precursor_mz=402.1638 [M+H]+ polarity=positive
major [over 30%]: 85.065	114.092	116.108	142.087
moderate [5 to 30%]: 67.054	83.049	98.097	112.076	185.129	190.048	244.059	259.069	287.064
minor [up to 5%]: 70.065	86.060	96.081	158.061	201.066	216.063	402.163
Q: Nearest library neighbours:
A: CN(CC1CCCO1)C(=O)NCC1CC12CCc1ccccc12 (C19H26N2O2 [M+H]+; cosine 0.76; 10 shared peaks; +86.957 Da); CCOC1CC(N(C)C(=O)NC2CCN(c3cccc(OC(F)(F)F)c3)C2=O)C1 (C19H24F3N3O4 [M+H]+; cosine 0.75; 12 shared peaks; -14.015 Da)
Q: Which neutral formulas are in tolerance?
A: C18H22F3N3O4 (+0.7 ppm), C15H31NO7S2 (+5.8 ppm), C11H22ClF6N7 (+8.9 ppm), C17H30ClF2NO3S (-9.4 ppm); 114 CHNOPSFCl formulas within 10 ppm
Q: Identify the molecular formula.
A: C18H22F3N3O4
Q: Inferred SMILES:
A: CN(C(=O)NC1CCN(c2cccc(OC(F)(F)F)c2)C1=O)C1CCCOC1
Q: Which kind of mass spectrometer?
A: Bruker timsTOF Pro 2
Q: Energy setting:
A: 40 eV
Q: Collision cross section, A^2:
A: 192.4
